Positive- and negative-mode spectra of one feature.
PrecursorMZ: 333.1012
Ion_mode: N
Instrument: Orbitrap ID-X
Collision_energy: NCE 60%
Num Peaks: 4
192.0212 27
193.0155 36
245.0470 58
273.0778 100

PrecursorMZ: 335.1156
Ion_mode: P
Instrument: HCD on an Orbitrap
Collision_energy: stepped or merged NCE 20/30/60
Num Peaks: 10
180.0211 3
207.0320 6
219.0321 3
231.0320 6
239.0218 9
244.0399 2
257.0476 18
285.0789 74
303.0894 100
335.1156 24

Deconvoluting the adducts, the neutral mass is 334.1085 from 333.1012 as [M-H]-, 334.1083 from 335.1156 as [M+H]+.
Empirical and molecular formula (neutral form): C17H19ClN2O3. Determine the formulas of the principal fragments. from the [M+H]+ precursor, 303.0894 C16H16ClN2O2+, 285.0789 C16H14ClN2O+, 257.0476 C14H10ClN2O+, 239.0218 C10H8ClN2O3+, 207.0320 C10H8ClN2O+. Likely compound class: Quinolines and derivatives / Quinolones and derivatives. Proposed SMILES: C1CCC(Nc2c(C(=O)OC)c(=O)[nH]c3c(Cl)cccc23)CC1. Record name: METHYL 8-CHLORO-4-(CYCLOHEXYLAMINO)-2-OXO-1,2-DIHYDROQUINOLINE-3-CARBOXYLATE.
